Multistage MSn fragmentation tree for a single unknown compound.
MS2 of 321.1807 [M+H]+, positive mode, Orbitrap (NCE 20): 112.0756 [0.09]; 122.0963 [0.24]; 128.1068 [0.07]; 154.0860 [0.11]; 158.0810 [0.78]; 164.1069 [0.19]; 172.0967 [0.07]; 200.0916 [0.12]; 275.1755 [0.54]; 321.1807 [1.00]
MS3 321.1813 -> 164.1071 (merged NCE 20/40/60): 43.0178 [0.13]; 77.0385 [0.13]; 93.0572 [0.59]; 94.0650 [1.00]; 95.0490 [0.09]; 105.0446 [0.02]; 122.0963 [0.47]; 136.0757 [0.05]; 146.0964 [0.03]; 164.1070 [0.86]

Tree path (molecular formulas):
C17H25N2O4+ -(C7H11NO3)-> C10H14NO+
formula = C17H24N2O4
smiles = CCc1ccccc1NC(=O)CC(NCC1CCCO1)C(=O)O
